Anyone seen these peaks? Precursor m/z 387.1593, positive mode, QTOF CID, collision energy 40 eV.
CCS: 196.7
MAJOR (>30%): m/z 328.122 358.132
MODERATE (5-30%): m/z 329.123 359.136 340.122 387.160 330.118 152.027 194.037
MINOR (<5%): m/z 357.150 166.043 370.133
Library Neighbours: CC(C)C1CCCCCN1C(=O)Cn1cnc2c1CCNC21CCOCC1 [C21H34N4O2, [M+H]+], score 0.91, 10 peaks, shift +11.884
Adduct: [M+H]+
Formula: C20H23ClN4O2
Fragments: 358.132 C19H21ClN3O2+; 340.122 C19H19ClN3O+; 328.122 C18H19ClN3O+; 194.037 C10H9ClNO+; 152.027 C8H7ClN+
Smiles: O=C(Cn1cnc2c1CCNC21CCOCC1)N1Cc2cccc(Cl)c2C1
